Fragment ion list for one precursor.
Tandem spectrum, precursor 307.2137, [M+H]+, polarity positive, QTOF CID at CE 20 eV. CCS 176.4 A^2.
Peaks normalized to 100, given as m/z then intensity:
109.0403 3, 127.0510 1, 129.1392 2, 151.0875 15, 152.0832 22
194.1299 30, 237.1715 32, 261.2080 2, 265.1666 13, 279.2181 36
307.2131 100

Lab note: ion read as [M+H]+, so M = 307.2137 - 1.0073 = 306.2064 Da.
Filtering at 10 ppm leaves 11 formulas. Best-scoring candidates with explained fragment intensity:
C14H31N2O3P -2.6 ppm, 87%
C16H26N4O2 +2.8 ppm, 100%
C15H31ClN2O2 -3.2 ppm, 87%
The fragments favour C16H26N4O2 (+2.8 ppm; RDBE 6).
Fragment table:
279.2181 C15H27N4O+, loss of carbon monoxide (CO)
265.1666 C13H21N4O2+, loss of propene (C3H6)
237.1715 C12H21N4O+, loss of C4H6O
194.1299 C10H16N3O+, loss of C6H11NO
152.0832 C7H10N3O+, loss of C9H17NO
151.0875 C8H11N2O+, loss of C8H16N2O
109.0403 C5H5N2O+, loss of C11H22N2O
Fragment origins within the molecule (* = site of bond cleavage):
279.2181 *NCCN(C(=O)c1cn(C(C)C)nc1C)C(*)CC(C)C
194.1299 *CCN(*)C(=O)c1cn(C(C)C)nc1C
151.0875 *C(=O)c1cn(C(C)C)nc1C
109.0403 *C(=O)c1cn(*)nc1C
Annotation: Cc1nn(C(C)C)cc1C(=O)N1CCNC(=O)C1CC(C)C, C16H26N4O2
